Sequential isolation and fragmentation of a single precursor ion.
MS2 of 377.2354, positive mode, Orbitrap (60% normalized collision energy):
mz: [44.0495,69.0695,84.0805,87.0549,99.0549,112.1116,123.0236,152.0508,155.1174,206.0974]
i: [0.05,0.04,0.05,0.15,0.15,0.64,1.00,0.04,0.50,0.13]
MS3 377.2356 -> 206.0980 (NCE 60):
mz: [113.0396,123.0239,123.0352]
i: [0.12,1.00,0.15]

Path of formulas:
C20H30FN4O2+ -(C8H17N3O)-> C12H13FNO+
adduct: [M+H]+
formula: C20H29FN4O2
smiles: O=C(NCCN1CCCCC1)NC1CCN(C(=O)c2ccccc2F)CC1
